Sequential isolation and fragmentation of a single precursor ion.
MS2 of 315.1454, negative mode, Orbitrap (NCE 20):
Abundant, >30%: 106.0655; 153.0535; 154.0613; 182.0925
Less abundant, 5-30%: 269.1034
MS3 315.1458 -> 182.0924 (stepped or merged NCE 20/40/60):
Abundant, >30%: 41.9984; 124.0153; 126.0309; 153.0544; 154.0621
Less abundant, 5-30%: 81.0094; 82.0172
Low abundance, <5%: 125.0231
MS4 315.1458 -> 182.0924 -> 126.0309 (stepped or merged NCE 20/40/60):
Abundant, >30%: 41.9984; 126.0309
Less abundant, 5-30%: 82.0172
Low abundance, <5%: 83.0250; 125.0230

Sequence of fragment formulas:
C16H19N4O3- -(C8H7NO)-> C8H12N3O2- -(C4H8)-> C4H4N3O2-
Adduct	[M-H]-
Formula	C16H20N4O3
Smiles	CCOc1ncc(NC(=O)Nc2ccccc2C)c(OCC)n1
